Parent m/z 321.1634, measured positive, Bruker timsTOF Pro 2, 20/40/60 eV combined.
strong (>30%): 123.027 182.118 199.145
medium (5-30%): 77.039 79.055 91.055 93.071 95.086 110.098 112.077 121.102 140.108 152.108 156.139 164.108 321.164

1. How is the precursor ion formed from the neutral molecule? [M+H]+
2. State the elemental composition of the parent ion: C17H25N2O2S+
3. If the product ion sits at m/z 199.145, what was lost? C7H6S
4. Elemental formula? C17H24N2O2S
5. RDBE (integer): 7
6. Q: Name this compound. rac-N-[(1R,2S)-2-(thiophen-3-yl)cyclopropyl]-3-oxa-9-azaspiro[5.5]undecane-9-carboxamide
7. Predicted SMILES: O=C(NC1CC1c1ccsc1)N1CCC2(CCOCC2)CC1
